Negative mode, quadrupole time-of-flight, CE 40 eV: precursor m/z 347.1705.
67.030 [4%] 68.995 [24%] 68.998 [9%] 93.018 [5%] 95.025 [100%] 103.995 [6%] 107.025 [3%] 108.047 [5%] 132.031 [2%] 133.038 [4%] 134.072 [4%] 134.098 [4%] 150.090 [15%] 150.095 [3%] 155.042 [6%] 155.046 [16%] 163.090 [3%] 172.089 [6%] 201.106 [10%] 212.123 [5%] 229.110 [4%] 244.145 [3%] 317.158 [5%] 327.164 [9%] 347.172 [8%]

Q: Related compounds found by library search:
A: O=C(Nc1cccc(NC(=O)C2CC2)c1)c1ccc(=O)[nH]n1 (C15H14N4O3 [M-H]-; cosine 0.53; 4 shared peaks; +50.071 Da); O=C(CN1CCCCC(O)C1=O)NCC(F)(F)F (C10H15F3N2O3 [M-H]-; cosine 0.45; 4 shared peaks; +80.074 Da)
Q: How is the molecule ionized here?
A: [M-H]-
Q: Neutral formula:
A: C15H23F3N4O2
Q: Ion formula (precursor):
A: C15H22F3N4O2-
Q: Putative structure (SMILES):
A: CC(C)n1cc(C2CN(CC(=O)NCC(F)(F)F)CC2CO)cn1
